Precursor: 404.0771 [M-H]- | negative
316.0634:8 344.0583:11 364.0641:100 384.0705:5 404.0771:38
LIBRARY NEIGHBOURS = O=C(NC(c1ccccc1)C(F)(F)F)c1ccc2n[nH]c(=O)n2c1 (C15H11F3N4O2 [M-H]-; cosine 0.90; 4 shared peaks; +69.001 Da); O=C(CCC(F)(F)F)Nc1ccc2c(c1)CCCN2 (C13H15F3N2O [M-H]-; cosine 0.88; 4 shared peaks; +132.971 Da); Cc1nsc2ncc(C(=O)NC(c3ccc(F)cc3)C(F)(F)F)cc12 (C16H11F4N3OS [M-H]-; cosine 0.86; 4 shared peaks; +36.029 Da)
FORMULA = C20H15ClF3N3O
PRECURSOR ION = C20H14ClF3N3O-
GROUPS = nitrile; urea; benzene ring; trifluoromethyl; aryl chloride
SMILES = N#Cc1ccc(C2(C3CC3)c3cc(Cl)ccc3NC(=O)N2CC(F)(F)F)cc1
INSTRUMENT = Orbitrap ID-X
COLLISION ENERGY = 20% (normalized)
